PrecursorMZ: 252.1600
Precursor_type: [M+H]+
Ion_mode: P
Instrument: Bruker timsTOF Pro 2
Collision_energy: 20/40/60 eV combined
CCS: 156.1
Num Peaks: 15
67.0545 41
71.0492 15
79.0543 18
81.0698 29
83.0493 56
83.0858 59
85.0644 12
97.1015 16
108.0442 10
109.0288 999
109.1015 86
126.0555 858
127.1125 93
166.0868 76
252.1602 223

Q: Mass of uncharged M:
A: 251.1521
Q: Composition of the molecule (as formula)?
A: C14H21NO3
Q: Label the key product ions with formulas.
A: 127.1125 C8H15O+; 126.0555 C6H8NO2+; 109.0288 C6H5O2+
Q: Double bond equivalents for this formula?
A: 5
Q: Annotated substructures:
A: amide, furan
Q: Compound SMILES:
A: CCC(NC(=O)c1ccc(C)o1)C1CCOCC1
Q: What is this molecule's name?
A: 5-methyl-N-[1-(oxan-4-yl)propyl]furan-2-carboxamide
